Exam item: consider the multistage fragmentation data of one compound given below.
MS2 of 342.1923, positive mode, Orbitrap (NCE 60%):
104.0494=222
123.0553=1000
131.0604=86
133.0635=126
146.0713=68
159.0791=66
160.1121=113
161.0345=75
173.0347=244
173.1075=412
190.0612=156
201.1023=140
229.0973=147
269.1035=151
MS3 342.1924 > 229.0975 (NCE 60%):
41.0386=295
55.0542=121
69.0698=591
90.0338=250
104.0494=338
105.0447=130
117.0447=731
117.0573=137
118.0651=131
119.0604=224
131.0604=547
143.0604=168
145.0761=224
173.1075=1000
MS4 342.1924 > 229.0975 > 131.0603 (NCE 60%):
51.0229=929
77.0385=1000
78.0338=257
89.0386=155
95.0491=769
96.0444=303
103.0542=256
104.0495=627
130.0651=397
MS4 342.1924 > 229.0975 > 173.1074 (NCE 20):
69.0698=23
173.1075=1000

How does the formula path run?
C18H24N5O2+ -(C5H11N3)-> C13H13N2O2+ -(C5H6O2)-> C8H7N2+
C18H24N5O2+ -(C5H11N3)-> C13H13N2O2+ -(C2O2)-> C11H13N2+
Q: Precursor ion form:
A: [M+H]+
Q: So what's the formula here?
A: C18H23N5O2
Q: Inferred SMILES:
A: Cc1cc(C(=O)Nc2ccc(C(N)=O)c(N3CCCCC3)c2)n(C)n1
